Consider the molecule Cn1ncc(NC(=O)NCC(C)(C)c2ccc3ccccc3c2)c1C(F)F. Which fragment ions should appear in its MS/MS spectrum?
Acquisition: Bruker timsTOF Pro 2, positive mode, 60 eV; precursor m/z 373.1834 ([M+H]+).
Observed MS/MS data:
intense, over 30%: 141.070,128.062 [C5H7FN3+],154.042 [C6H5FN3O+]
moderate, 5 to 30%: 115.055,151.062 [C6H7N4O+],74.041,155.086
faint, up to 5%: 85.033
